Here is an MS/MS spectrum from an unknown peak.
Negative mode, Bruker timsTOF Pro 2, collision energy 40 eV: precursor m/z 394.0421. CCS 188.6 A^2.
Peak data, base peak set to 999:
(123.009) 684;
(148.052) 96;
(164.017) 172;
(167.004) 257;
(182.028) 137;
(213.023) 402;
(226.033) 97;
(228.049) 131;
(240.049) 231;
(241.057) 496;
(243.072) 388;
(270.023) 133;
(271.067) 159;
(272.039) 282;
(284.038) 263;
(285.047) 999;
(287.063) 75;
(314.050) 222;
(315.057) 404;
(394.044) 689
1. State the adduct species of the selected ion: [M-H]-
2. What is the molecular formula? C17H17NO6S2
3. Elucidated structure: N(c1ccc(C(=O)O)cc1SC)S(=O)(=O)c1ccc2c(c1)OCCCO2
